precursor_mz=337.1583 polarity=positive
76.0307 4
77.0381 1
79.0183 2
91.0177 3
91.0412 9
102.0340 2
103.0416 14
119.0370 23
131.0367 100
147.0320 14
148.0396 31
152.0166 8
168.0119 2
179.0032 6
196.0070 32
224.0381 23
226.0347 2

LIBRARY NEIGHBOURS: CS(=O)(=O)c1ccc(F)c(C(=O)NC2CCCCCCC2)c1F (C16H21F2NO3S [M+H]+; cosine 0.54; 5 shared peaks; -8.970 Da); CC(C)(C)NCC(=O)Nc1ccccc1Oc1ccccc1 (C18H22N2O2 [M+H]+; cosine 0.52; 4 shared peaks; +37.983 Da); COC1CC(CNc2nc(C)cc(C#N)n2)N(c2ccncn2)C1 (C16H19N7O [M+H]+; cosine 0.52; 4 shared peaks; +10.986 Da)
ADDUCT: [M+H]+
NEUTRAL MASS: 336.1508
CANDIDATE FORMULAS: C17H21F5O (-0.7 ppm), C17H24N2O3S (+0.8 ppm), C16H29ClO3S (-4.7 ppm), C13H24N2O8 (-6.7 ppm), C14H26Cl2N4O (+7.9 ppm); 50 CHNOPSFCl formulas within 10 ppm
FORMULA: C17H24N2O3S
SMILES: CCS(=O)(=O)c1ccc2oc(CN3CC(C)(C)C3(C)C)nc2c1
INSTRUMENT: Bruker timsTOF Pro 2
COLLISION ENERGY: 60 eV
CCS: 188.9
